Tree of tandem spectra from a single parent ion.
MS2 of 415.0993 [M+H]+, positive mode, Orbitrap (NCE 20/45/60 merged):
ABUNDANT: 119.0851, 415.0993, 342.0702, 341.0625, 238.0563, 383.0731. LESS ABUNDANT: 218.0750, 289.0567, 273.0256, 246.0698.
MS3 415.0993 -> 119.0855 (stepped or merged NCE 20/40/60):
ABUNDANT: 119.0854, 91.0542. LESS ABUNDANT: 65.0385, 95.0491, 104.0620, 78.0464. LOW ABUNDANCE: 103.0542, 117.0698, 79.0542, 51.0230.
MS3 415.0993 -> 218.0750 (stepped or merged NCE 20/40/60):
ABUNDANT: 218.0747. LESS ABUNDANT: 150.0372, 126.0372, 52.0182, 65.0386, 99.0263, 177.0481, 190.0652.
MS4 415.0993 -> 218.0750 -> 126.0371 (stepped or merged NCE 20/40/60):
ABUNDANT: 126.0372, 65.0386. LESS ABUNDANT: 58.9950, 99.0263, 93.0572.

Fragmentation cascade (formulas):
C20H20ClN4O2S+ -(C9H8ClNO2)-> C11H12N3S+
1. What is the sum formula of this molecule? C20H19ClN4O2S
2. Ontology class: Organoheterocyclic compounds / Thienodiazepines
3. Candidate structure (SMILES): COC(=O)CC1N=C(c2ccc(Cl)cc2)c2c(sc(C)c2C)-n2c(C)nnc21
